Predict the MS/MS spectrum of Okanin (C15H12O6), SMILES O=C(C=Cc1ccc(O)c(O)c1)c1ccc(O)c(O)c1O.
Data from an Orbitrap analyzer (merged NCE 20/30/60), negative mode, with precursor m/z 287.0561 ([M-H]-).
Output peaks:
peak_list <- data.frame(MZ = c(95.0139, 107.0134, 123.0082, 134.0369, 135.0448, 151.0032, 169.0139, 269.0442, 287.0544),
  intensity = c(3, 7, 8, 9, 100, 36, 23, 7, 38),
  assignment = c("C5H3O2-", "C6H3O2-", "C6H3O3-", "C8H6O2-", "C8H7O2-", "C7H3O4-", NA, "C15H9O5-", "C15H11O6-"))
